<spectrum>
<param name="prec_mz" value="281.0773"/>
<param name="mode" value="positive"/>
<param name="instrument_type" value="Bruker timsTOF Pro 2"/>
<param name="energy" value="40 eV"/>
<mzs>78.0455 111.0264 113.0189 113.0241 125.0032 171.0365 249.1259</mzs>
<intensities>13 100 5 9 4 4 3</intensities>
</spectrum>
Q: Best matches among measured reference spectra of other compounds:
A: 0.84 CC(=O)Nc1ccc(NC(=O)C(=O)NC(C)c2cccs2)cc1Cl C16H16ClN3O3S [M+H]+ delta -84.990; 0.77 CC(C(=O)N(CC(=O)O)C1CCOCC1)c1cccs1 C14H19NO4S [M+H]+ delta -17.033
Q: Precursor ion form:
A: [M+H]+
Q: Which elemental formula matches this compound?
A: C13H16N2OS2
Q: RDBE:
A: 7
Q: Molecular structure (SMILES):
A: Cc1ccsc1CNC(=O)NCc1sccc1C
